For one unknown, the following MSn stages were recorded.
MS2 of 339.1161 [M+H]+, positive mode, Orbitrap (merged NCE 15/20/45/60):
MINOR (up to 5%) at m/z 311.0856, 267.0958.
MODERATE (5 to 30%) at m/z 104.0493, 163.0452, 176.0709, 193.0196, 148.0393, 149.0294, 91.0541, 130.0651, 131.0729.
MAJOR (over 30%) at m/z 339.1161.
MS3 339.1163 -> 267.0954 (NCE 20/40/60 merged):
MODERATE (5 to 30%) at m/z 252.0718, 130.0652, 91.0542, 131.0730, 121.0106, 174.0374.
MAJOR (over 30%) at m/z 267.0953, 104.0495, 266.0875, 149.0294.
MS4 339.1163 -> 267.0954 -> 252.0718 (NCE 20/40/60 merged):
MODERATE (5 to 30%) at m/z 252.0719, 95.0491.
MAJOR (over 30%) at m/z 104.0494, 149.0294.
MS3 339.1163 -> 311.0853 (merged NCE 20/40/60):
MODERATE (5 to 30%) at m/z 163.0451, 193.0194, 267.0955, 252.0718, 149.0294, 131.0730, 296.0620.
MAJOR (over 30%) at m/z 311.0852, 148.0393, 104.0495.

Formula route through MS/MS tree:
C19H19N2O2S+ -(C3H4O2)-> C16H15N2S+ -(CH3)-> C15H12N2S+
C19H19N2O2S+ -(C2H4)-> C17H15N2O2S+
Top-ranked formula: C19H18N2O2S. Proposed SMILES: CCOC(=O)c1ccc(N(C)c2csc(-c3ccccc3)n2)cc1. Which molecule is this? Neuropathiazol.
